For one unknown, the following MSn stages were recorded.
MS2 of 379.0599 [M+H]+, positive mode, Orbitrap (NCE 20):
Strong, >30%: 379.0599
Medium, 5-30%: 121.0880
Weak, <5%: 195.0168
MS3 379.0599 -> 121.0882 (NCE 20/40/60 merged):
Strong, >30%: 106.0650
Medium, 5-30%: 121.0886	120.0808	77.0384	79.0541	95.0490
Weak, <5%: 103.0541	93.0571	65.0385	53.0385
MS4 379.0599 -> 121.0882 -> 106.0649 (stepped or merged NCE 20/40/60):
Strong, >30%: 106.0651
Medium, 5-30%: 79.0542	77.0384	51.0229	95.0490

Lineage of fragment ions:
C17H19N2O2S3+ -(C9H8NO2S3)-> C8H11N+ -(CH3)-> C7H8N+
Question: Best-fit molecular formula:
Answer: C17H18N2O2S3
Question: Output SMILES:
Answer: CCc1ccccc1NS(=O)(=O)c1cc(-c2nc(C)cs2)sc1C
Question: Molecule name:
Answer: N-(2-ethylphenyl)-2-methyl-5-(4-methyl-1,3-thiazol-2-yl)thiophene-3-sulfonamide
